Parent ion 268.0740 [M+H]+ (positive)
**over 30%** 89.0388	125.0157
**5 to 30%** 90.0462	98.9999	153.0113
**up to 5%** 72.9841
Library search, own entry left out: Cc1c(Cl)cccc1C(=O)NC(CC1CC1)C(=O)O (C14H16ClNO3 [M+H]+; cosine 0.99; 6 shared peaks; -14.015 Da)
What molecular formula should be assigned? C13H14ClNO3
Notable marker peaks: 125.0157 = chlorobenzyl
RDBE: 7
Annotated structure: Cc1cc(Cl)ccc1C(=O)N1CCC(C(=O)O)C1
Instrument: Bruker timsTOF Pro 2
Collision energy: 60 eV
CCS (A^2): 158.0
